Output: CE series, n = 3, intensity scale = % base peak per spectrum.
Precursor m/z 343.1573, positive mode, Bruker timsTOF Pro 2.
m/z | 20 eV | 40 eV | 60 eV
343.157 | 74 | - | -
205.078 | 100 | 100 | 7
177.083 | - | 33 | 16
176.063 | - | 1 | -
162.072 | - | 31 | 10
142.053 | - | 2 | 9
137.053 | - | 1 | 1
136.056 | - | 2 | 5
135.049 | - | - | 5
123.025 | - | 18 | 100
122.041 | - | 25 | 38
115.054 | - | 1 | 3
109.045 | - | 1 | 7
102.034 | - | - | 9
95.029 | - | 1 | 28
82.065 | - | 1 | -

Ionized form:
[M+H]+
Fragment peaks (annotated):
205.078 C11H10FN2O+; 177.083 C10H10FN2+; 95.029 C6H4F+
Formula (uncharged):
C18H19FN4O2
Can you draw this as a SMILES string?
CCC(C)(C#N)C(=O)N1CC(C)(c2nnc(-c3ccccc3F)o2)C1
